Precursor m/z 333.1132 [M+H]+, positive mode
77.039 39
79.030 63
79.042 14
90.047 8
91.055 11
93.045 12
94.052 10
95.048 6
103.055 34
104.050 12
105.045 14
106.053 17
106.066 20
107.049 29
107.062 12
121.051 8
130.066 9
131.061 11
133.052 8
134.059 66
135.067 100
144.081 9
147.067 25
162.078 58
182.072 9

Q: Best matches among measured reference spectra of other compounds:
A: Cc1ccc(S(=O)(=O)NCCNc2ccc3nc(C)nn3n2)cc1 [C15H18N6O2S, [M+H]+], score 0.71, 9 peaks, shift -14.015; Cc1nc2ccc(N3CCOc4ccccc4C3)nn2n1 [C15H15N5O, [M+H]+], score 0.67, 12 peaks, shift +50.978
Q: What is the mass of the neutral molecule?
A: 332.1055
Q: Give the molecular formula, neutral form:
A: C14H16N6O2S
Q: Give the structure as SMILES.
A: N(CCc1ccc(S(N)(=O)=O)cc1)c1ccc2nc(C)nn2n1
Q: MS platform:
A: Bruker timsTOF Pro 2
Q: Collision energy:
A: 60 eV
Q: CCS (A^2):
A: 163.9
